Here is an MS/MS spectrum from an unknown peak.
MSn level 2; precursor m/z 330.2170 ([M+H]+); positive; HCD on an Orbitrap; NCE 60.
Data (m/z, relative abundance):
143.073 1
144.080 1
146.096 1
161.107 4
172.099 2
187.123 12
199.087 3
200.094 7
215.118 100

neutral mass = 329.2103
precursor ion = C19H28N3O2+
fragments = 215.118 C13H15N2O+, 200.094 C12H12N2O+, 199.087 C12H11N2O+, 187.123 C12H15N2+, 161.107 C10H13N2+
formula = C19H27N3O2
rdbe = 8
groups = tertiary amine; aniline nitrogen; benzene ring; pyridine; morpholine
smiles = Cc1[nH]c2ccc(N(C)C)cc2c(=O)c1CN1CC(C)OC(C)C1
name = 6-(dimethylamino)-3-[(2,6-dimethyl-4-morpholinyl)methyl]-2-methyl-4-quinolinol
